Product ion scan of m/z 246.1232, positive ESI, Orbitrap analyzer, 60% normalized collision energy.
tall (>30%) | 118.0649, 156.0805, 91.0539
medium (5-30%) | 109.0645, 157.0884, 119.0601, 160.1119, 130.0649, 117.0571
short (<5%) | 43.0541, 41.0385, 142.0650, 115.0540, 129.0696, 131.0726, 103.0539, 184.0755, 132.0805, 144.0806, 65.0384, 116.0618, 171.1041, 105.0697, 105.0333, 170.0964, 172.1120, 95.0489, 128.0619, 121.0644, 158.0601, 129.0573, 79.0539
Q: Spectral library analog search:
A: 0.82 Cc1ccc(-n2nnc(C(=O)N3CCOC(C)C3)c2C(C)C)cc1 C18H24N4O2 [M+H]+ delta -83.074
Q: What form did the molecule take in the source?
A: [M+H]+
Q: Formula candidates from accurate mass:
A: C10H19ClF3N (+0.5 ppm), C8H16ClN7 (+1.4 ppm), C13H15N3O2 (-2.1 ppm), C5H17ClFN7O (-3.2 ppm), C8H15F4N3O (+3.3 ppm)
Q: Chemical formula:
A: C13H15N3O2
Q: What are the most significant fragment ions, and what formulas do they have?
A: 91.0539 C7H7+; 43.0541 C3H7+; 41.0385 C3H5+
Q: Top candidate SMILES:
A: Cc1ccc(-n2nnc(C(=O)O)c2C(C)C)cc1
